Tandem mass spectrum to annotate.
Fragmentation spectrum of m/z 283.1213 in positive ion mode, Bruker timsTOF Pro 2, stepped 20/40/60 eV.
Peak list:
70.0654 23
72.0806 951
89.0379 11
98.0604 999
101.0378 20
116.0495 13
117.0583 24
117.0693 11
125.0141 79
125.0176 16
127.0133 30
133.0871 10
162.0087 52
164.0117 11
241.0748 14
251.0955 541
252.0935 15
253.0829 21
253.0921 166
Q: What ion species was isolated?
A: [M+H]+
Q: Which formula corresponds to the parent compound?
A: C14H19ClN2O2
Q: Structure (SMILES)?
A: C1(N(C)C(=O)NCC(OC)c2ccc(Cl)cc2)CC1
